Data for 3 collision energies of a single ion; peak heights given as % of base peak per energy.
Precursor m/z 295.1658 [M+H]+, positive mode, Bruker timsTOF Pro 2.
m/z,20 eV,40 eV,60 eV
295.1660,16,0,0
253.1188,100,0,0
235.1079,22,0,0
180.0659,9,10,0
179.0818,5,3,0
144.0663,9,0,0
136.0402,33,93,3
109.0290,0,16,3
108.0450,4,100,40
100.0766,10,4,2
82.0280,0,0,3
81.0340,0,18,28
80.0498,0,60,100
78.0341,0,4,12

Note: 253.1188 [C12H17N2O4+] is the top peak at low CE, replaced by 80.0498 [C5H6N+] once the energy is high.
1. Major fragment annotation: 253.1188 C12H17N2O4+; 235.1079 C12H15N2O3+; 136.0402 C7H6NO2+; 109.0290 C6H5O2+; 108.0450 C6H6NO+; 100.0766 C5H10NO+; 81.0340 C5H5O+; 80.0498 C5H6N+
2. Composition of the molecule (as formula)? C15H22N2O4
3. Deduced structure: CC(C)OCC1CN(C(=O)c2ocnc2C2CC2)CCO1
